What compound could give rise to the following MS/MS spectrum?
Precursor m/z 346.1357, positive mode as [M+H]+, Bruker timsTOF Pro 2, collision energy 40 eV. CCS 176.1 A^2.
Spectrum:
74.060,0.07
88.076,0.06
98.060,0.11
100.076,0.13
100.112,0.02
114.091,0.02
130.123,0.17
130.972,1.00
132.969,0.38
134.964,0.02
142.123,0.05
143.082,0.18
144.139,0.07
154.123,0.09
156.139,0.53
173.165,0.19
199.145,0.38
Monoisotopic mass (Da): 345.1278. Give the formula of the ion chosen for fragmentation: C15H25ClN3O2S+. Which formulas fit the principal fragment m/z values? 199.145 C10H19N2O2+, 173.165 C9H21N2O+, 156.139 C9H18NO+, 143.082 C6H11N2O2+, 130.972 C5H4ClS+. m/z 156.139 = C9H18NO+. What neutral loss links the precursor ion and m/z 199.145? C5H6ClNS. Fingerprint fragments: 100.076 = methylene-morpholinium. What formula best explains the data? C15H24ClN3O2S. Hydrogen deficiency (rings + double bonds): 5. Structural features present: tertiary amine; urea; morpholine; thiophene; aryl chloride. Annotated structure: CC(C)CN1CCOC(CNC(=O)NCc2ccc(Cl)s2)C1.
